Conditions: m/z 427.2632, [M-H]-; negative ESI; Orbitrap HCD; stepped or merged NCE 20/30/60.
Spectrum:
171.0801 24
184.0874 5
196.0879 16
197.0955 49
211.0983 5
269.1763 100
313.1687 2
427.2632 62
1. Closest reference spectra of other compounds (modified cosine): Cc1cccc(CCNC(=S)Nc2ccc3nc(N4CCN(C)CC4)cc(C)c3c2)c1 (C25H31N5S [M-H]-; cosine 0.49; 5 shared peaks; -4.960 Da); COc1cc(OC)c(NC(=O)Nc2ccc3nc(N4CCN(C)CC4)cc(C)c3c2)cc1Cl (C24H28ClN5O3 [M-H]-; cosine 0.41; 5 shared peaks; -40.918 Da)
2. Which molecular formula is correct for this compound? C23H36N6S
3. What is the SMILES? CCN(CC)CCNC(=S)Nc1ccc2nc(N3CCN(CC)CC3)cc(C)c2c1
4. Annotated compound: D-I03
